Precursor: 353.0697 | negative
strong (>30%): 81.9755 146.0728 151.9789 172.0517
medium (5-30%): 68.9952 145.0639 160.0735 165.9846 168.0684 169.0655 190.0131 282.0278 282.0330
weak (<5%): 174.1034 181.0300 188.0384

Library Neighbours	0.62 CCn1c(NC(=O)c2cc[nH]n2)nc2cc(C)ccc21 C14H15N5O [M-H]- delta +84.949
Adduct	[M-H]-
Neutral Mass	354.0762
Candidate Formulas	C15H13F3N4OS (+2.1 ppm), C11H13F3N4O6 (-4.9 ppm), C12H14N6O5S (+6.6 ppm); 127 CHNOPSFCl formulas within 10 ppm
Formula	C15H13F3N4OS
Fragments	172.0517 C9H6N3O-, 151.9789 C4HF3NS-, 146.0728 C8H8N3-
Smiles	CCn1c(NC(=O)c2csc(C(F)(F)F)n2)nc2cc(C)ccc21
Instrument	Bruker timsTOF Pro 2
Collision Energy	60 eV
Ccs	181.7
